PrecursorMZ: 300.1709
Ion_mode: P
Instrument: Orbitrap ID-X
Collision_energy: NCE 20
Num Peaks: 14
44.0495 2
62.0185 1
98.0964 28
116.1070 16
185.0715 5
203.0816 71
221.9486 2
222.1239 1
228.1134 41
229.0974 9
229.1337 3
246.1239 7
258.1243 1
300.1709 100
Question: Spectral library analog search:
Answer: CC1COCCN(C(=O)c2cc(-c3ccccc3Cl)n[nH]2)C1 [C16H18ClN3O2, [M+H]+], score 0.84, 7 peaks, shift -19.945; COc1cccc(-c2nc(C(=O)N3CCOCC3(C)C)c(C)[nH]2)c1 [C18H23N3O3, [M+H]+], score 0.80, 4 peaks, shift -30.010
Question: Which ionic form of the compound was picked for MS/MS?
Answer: [M+H]+
Question: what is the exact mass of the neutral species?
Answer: 299.1634
Question: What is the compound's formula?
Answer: C17H21N3O2
Question: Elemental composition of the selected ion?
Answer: C17H22N3O2+
Question: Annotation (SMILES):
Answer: CCC1CN(C(=O)c2cc(Cc3ccccc3)[nH]n2)CCO1
